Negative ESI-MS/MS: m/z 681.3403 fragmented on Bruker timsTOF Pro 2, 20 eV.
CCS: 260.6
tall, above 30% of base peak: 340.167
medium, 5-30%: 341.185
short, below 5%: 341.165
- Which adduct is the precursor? [2M-H]-
- Top-ranked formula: C19H23N3O3
